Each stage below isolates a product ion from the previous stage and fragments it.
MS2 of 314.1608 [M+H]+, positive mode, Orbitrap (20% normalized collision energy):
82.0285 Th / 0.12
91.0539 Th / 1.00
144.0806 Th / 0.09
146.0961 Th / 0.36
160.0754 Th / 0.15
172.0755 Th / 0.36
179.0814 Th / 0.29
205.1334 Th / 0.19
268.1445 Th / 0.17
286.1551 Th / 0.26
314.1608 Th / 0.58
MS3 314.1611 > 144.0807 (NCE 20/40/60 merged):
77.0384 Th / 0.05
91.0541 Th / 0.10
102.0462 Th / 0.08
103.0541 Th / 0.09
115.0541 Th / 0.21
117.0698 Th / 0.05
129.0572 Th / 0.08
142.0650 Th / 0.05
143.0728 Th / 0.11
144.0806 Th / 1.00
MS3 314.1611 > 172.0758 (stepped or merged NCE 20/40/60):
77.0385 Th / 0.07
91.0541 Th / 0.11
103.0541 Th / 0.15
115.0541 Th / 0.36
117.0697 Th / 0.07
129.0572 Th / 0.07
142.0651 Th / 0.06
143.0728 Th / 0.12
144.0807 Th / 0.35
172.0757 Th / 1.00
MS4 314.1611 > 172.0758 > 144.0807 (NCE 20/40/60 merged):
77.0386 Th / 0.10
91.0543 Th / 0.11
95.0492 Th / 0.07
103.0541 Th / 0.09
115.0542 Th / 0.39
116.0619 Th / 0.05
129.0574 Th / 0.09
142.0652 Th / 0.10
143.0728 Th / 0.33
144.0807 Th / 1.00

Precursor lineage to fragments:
C16H20N5O2+ -(C6H10N4O2)-> C10H10N+
C16H20N5O2+ -(C5H10N4O)-> C11H10NO+ -(CO)-> C10H10N+
{"formula": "C16H19N5O2", "smiles": "Cn1cc(C(=O)NCC2CC(=O)N(Cc3ccccc3)C2)nn1"}
